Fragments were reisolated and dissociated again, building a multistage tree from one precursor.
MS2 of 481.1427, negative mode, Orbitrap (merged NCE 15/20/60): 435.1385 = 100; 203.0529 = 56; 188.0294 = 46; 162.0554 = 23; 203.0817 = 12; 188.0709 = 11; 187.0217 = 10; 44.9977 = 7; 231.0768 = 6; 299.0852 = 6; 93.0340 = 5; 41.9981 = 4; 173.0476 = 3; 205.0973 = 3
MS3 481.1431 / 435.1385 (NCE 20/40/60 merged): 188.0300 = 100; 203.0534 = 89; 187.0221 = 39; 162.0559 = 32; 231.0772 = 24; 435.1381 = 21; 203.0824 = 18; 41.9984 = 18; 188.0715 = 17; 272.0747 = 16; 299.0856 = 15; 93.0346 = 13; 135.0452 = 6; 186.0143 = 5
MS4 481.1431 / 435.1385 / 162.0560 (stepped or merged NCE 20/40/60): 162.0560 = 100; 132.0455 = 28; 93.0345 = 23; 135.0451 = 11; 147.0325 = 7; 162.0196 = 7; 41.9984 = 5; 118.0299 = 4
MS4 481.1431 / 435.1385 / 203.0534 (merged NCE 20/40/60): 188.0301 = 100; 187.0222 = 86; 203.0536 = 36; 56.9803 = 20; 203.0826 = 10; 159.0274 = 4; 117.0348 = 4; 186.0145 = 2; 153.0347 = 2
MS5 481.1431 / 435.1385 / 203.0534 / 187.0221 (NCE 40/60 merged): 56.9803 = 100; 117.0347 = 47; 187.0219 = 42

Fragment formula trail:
C25H25N2O6S-, minus CH2O2 gives C24H23N2O4S-, minus C15H15NO2S gives C9H8NO2-
C25H25N2O6S-, minus CH2O2 gives C24H23N2O4S-, minus C12H12N2O3 gives C12H11OS-, minus CH4 gives C11H7OS-
Adduct: [M+HCOO]-
Formula: C24H24N2O4S
Smiles: COc1ccc(-c2cc(C(=O)N3CCN(C(=O)c4cccc(O)c4)CC3)sc2C)cc1
